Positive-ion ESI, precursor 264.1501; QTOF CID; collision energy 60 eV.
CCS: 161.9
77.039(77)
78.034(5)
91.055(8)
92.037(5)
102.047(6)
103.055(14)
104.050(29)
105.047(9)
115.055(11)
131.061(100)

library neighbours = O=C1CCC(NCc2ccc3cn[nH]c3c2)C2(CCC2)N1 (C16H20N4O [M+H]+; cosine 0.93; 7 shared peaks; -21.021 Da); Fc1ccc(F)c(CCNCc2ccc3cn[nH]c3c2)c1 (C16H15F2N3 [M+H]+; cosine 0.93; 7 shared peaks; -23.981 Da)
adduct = [M+H]+
neutral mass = 263.1422
formula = C17H17N3
diagnostic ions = 91.055 = benzyl/tropylium, 77.039 = phenyl
smiles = c1ccc2c(c1)CC2CNCc1cccc2cn[nH]c12
